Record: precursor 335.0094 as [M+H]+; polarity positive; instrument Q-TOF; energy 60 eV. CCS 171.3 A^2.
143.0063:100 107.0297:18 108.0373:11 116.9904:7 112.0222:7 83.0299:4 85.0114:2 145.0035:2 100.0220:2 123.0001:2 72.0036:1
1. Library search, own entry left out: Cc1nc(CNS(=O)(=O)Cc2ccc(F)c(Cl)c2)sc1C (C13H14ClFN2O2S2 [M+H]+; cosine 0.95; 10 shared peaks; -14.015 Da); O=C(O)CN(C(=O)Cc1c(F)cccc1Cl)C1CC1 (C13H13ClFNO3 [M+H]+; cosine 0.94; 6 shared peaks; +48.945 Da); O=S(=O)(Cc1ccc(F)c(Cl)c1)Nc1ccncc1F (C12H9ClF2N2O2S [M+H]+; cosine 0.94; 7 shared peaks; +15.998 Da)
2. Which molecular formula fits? C12H12ClFN2O2S2
3. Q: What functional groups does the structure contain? sulfonamide, benzene ring, thiazole, aryl fluoride, aryl chloride
4. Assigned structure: Cc1cnc(CNS(=O)(=O)Cc2cc(Cl)ccc2F)s1
